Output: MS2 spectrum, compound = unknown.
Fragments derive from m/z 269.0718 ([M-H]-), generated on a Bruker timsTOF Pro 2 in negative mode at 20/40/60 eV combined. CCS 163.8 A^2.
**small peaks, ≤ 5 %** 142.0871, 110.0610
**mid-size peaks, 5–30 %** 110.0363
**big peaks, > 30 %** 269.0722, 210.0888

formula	C10H14N4O3S
smiles	COC(=O)C1(C)CCN(C(=O)Nc2nncs2)C1
